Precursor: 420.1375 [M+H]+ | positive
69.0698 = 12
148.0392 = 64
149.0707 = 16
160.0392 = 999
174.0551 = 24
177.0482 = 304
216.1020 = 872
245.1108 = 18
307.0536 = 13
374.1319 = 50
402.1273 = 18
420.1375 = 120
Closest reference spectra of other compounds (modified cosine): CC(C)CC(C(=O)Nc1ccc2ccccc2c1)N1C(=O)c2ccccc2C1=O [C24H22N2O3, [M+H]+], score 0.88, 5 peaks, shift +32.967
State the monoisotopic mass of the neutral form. 419.1304
Formula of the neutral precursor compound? C23H21N3O3S
Major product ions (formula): 374.1319 C22H20N3OS+; 216.1020 C13H14NO2+; 177.0482 C9H9N2S+; 160.0392 C9H6NO2+; 148.0392 C8H6NO2+
Output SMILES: CC(C)CC(C(=O)Nc1nc(-c2ccccc2)cs1)N1C(=O)c2ccccc2C1=O
Instrument: Orbitrap ID-X
Collision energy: NCE 30%
